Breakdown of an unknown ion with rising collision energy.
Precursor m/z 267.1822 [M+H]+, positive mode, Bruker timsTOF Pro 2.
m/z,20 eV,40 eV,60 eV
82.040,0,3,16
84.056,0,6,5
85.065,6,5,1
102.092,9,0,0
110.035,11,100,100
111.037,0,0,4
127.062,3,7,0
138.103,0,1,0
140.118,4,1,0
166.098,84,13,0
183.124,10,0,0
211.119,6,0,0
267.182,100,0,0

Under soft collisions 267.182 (C13H23N4O2+) leads; under hard collisions 110.035 (C4H4N3O+) leads.
Question: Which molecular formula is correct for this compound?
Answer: C13H22N4O2
Question: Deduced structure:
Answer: CC(C)Cn1cc(NC(=O)NC2(C)CCOC2)cn1
